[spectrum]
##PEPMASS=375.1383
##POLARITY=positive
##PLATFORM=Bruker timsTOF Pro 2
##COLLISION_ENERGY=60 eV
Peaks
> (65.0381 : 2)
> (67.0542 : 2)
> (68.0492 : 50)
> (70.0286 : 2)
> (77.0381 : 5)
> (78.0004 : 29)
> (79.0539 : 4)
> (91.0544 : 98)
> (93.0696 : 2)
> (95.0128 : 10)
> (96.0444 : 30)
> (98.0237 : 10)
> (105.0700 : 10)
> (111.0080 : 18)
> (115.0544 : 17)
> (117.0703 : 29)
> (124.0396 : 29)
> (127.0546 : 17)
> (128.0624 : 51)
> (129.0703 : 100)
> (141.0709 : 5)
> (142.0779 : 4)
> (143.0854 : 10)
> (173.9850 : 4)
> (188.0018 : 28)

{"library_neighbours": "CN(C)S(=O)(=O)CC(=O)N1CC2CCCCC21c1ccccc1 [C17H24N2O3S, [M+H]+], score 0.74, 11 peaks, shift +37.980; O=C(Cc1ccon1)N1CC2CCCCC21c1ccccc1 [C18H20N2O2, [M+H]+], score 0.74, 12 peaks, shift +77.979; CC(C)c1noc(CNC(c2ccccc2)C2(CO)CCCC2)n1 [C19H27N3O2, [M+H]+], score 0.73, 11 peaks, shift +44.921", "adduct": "[M+H]+", "neutral_mass": "374.1300", "candidate_formulas": "C20H18N6S (-0.9 ppm), C19H22N2O4S (+2.7 ppm), C15H26F3O3PS (+4.8 ppm), C14H27ClO9 (-8.9 ppm); 113 CHNOPSFCl formulas within 10 ppm", "formula": "C19H22N2O4S", "fragments": "188.0018 C6H6NO4S+; 129.0703 C10H9+; 128.0624 C10H8+; 124.0396 C6H6NO2+; 117.0703 C9H9+; 96.0444 C5H6NO+; 91.0544 C7H7+; 78.0004 CH4NOS+", "groups": "amide; sulfonamide; benzene ring; furan", "smiles": "CNS(=O)(=O)c1ccc(C(=O)N2CC3CCCCC32c2ccccc2)o1", "name": "N-methyl-5-{6-phenyl-7-azabicyclo[4.2.0]octane-7-carbonyl}furan-2-sulfonamide"}
